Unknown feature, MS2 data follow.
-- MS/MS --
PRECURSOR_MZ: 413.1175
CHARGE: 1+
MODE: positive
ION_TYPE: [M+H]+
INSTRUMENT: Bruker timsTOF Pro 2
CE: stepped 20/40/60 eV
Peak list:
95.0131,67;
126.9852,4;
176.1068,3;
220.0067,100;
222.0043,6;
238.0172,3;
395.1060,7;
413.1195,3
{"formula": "C21H20N2O5S", "smiles": "Cc1ccc(CC(CNC(=O)c2ccc(NC(=O)c3ccco3)s2)C(=O)O)cc1"}
